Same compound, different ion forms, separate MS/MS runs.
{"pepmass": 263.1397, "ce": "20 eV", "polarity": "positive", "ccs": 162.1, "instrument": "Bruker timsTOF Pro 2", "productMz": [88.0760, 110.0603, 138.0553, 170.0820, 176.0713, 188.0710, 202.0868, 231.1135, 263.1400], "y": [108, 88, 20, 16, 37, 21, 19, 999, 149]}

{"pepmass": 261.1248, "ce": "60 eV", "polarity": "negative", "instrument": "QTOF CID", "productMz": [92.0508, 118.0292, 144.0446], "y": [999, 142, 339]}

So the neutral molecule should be 262.1324 from 263.1397 as [M+H]+; 262.1321 from 261.1248 as [M-H]-.
FORMULA	C14H18N2O3
FRAGMENTS	from the [M-H]- precursor, 144.0446 C9H6NO-; 118.0292 C7H4NO-; 92.0508 C6H6N-
SMILES	COCCN1CC(C(=O)Nc2ccccc2)CC1=O
NAME	1-(2-methoxyethyl)-5-oxo-N-phenylpyrrolidine-3-carboxamide
